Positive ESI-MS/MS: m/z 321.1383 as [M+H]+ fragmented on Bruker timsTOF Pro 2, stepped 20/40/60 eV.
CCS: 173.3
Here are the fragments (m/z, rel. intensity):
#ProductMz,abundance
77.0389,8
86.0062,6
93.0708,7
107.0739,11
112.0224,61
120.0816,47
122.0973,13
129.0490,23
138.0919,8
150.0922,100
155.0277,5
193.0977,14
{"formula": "C15H20N4O2S", "smiles": "COc1nc(C)cc(C)c1CNC(=O)NC(C)c1nccs1", "name": "1-[(2-methoxy-4,6-dimethylpyridin-3-yl)methyl]-3-[1-(1,3-thiazol-2-yl)ethyl]urea"}
